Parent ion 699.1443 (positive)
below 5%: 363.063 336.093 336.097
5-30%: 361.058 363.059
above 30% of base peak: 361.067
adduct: [2M+Na]+
formula: C15H18N2O3S2
rdbe: 8
instrument: Bruker timsTOF Pro 2
collision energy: stepped 20/40/60 eV
ccs: 256.2
